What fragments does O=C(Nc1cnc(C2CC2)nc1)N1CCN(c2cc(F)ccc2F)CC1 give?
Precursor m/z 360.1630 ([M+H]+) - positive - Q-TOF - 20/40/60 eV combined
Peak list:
{"peaks": [[106.0414, 3], [107.0613, 3], [134.0360, 14], [156.0629, 3], [162.0677, 100], [199.1051, 22], [360.1639, 2]]}
Ion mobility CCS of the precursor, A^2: 194.8
